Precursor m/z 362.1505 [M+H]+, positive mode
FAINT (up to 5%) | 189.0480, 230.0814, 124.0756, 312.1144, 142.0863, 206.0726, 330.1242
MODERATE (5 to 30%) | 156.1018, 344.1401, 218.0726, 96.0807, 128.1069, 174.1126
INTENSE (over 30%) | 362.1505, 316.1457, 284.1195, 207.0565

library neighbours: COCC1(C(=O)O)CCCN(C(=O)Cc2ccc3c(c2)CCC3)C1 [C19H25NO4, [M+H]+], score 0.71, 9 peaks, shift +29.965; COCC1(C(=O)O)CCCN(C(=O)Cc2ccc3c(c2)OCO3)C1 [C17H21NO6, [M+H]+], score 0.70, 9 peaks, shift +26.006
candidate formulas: C11H28N3O6PS (-1.2 ppm), C18H20FN3O4 (-1.6 ppm), C12H29FN3O2PS2 (+2.6 ppm), C17H23F3NO2P (+3.8 ppm), C15H21F2N3O5 (-4.7 ppm); 40 CHNOPSFCl formulas within 5 ppm
formula: C18H20FN3O4
fragments: 344.1401 C18H19FN3O3+; 316.1457 C17H19FN3O2+; 284.1195 C16H15FN3O+; 218.0726 C11H9FN3O+; 156.1018 C8H14NO2+
neutral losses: H2O (water) to 344.1401; CH2O2 (formic acid (or H2O + CO)) to 316.1457
smiles: COCC1(C(=O)O)CCN(C(=O)c2cc(-c3ccc(F)cc3)n[nH]2)CC1
instrument: Orbitrap ID-X
collision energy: 20% (normalized)
